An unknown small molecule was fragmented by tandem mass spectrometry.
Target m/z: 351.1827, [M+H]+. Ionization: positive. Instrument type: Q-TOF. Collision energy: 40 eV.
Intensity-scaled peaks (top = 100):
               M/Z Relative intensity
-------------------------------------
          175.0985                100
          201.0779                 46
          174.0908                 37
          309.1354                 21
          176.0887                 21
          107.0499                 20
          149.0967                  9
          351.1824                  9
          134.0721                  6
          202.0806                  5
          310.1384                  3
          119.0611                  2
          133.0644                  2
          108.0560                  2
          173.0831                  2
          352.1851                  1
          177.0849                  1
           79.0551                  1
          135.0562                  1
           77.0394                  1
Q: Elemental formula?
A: C20H22N4O2
Q: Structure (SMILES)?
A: CCCOc1cccc(CC(=O)Nc2ccc(-c3nc(C)n[nH]3)cc2)c1
